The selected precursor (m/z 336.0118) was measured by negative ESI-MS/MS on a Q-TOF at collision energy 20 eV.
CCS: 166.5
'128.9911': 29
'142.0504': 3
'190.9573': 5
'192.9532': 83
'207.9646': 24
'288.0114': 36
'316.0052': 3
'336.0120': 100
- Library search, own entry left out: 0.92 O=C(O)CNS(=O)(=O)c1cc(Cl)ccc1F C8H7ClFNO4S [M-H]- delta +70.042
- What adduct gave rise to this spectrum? [M-H]-
- Formulas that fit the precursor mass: C16H8ClN5S (+0.5 ppm), C12H13ClFNO5S (+1.1 ppm), C11H13FNO6PS (+1.6 ppm), C13H15Cl2FNO2P (-3.2 ppm), C11H8FN7OS2 (-7.4 ppm); 101 CHNOPSFCl formulas within 10 ppm
- What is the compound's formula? C12H13ClFNO5S
- Formula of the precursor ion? C12H12ClFNO5S-
- Identify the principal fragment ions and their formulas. 207.9646 C6H4ClFNO2S-; 192.9532 C6H3ClFO2S-; 142.0504 C6H8NO3-; 128.9911 C6H3ClF-
- Detected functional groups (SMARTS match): carboxylic acid; sulfonamide; benzene ring; aryl fluoride; aryl chloride
- What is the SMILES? c1(Cl)cccc(S(=O)(=O)NC(C(=O)O)C2CCOC2)c1F
